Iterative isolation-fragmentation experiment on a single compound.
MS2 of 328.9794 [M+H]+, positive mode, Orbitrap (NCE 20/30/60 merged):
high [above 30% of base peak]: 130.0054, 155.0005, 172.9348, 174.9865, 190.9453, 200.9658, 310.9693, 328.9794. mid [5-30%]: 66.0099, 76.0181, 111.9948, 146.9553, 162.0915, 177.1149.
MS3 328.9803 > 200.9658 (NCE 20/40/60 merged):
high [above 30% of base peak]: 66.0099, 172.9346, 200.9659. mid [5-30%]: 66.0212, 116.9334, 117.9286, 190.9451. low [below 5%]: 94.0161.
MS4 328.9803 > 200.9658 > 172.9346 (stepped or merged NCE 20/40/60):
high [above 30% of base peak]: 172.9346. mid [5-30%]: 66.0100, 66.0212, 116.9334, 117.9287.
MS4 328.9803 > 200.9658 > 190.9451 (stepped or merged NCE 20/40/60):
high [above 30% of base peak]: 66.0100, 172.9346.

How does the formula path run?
C11H11BrClN4O+ -(C5H5ClN2)-> C6H6BrN2O+ -(C2H4)-> C4H2BrN2O+
Which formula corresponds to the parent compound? C11H10BrClN4O
Putative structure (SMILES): CCn1ncc(Br)c1C(=O)Nc1ccc(Cl)cn1
